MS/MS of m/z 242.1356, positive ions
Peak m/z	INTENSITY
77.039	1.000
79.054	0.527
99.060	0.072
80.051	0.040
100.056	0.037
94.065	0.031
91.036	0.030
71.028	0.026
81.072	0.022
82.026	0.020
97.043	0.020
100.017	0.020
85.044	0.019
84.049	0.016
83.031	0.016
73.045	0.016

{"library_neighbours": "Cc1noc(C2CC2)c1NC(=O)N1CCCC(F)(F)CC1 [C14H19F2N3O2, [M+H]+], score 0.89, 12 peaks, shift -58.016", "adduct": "[M+H-NH3]+", "formula": "C13H20F2N2O", "fragments": "99.060 C6H8F+, 79.054 C6H7+, 77.039 C6H5+", "smiles": "NC1CC(C(=O)N2CCCC(F)(F)CC2)C2CC12", "instrument": "Bruker timsTOF Pro 2", "collision_energy": "60 eV", "ccs": "147.4"}
